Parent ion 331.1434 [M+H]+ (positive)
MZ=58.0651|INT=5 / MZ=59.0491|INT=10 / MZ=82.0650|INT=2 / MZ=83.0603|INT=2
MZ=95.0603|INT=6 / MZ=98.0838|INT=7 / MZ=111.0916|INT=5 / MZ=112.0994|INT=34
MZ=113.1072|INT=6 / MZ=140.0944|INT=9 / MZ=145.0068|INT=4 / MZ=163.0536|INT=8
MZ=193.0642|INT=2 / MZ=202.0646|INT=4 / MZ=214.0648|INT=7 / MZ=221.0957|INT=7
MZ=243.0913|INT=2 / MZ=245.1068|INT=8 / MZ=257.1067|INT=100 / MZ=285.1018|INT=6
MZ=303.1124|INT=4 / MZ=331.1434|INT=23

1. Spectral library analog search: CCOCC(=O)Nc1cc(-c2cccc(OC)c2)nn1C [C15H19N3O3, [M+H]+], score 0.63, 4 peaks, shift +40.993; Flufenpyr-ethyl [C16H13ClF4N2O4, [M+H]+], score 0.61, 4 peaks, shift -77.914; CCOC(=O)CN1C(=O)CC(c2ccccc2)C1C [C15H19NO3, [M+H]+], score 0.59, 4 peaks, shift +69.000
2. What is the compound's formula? C13H22N4O4S
3. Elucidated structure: CCOCC(=O)N1CCCN(S(=O)(=O)c2cnn(C)c2)CC1
4. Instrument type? Orbitrap ID-X
5. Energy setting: NCE 30%
